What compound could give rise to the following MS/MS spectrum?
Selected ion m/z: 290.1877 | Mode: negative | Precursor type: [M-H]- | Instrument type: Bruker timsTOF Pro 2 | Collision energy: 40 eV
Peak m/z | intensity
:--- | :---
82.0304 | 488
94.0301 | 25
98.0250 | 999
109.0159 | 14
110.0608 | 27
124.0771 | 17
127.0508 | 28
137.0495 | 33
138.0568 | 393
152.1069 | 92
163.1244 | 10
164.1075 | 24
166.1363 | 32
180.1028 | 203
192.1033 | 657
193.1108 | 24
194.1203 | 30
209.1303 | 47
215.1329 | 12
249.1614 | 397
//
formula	C16H25N3O2
smiles	CCC(CC#N)NC(=O)C1CC(=O)N(C2CCCCC2)C1
